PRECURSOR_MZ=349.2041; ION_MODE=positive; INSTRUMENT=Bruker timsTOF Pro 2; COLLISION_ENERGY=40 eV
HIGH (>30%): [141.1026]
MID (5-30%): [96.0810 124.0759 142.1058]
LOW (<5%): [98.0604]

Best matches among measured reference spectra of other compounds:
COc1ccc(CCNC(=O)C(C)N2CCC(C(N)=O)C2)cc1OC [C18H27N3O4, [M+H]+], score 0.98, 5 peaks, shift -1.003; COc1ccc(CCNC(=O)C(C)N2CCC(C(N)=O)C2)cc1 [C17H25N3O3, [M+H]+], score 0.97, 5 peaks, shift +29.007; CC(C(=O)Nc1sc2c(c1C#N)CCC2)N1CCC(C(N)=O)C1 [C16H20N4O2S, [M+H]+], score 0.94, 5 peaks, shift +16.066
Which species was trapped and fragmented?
[M+H]+
State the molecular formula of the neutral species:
C18H25FN4O2
Fragmentation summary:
141.1026 C7H13N2O+; 124.0759 C7H10NO+; 96.0810 C6H10N+
Substructure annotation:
amide, tertiary amine, aniline nitrogen, benzene ring, piperazine, pyrrolidine, aryl fluoride
Any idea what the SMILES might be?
CC(C(=O)N1CCN(c2ccc(F)cc2)CC1)N1CCC(C(N)=O)C1
